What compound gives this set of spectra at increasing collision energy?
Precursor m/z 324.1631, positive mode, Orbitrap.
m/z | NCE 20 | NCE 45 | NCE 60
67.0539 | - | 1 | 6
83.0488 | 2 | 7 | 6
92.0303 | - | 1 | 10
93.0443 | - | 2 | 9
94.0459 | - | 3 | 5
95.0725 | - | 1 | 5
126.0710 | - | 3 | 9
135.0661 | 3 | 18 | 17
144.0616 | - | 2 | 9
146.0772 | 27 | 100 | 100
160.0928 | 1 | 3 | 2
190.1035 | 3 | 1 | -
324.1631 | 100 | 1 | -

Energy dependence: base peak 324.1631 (C15H20F2N5O+) at low CE -> 146.0772 (C7H10F2N+) at high CE.
Ion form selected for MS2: [M+H]+. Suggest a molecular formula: C15H19F2N5O. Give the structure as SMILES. Cc1cncnc1-c1noc(CC2CCN(CC(F)F)CC2)n1.
